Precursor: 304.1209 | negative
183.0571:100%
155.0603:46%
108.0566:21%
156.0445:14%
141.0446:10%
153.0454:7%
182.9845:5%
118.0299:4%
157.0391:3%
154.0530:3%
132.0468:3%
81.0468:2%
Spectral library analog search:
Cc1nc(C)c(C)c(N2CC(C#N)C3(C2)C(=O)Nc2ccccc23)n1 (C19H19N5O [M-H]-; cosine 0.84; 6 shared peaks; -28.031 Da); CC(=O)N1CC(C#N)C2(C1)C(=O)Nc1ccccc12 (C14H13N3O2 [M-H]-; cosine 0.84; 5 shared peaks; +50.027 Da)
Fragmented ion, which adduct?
[M-H]-
Neutral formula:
C17H15N5O
Annotated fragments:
183.0571 C11H7N2O-, 156.0445 C10H6NO-, 155.0603 C10H7N2-, 141.0446 C9H5N2-, 108.0566 C5H6N3-
Please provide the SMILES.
c1(C)ccnc(N2CC(C#N)C3(C2)C(=O)Nc2ccccc23)n1
Any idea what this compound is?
1'-(4-methylpyrimidin-2-yl)-2-oxo-1,2-dihydrospiro[indole-3,3'-pyrrolidine]-4'-carbonitrile
Which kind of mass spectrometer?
Bruker timsTOF Pro 2
Which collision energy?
60 eV
Collision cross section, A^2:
174.9
